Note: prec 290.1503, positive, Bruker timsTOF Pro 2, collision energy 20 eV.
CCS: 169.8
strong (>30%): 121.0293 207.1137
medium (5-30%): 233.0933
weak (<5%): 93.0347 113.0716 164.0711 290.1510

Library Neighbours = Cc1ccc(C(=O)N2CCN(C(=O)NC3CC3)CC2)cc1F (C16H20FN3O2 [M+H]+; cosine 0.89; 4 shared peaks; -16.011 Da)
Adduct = [M+H]+
Formula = C15H19N3O3
Fragments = 233.0933 C12H13N2O3+, 207.1137 C11H15N2O2+, 121.0293 C7H5O2+
Rdbe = 8
Groups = amide; phenol; urea; benzene ring; piperazine
Smiles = O=C(NC1CC1)N1CCN(C(=O)c2cccc(O)c2)CC1
